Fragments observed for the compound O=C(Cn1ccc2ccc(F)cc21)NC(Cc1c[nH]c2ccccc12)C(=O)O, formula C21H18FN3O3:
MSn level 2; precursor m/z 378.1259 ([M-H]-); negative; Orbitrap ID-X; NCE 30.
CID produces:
mz,intensity,formula
41.9979,184,CNO-
74.0240,83,C2H4NO2-
116.0496,86,C8H6N-
134.0401,394,C8H5FN-
148.0556,205,C9H7FN-
159.0915,173,C10H11N2-
174.0347,46,
191.0611,255,
203.0810,999,C11H11N2O2-
205.0766,93,
249.0663,202,
334.1339,84,C20H17FN3O-
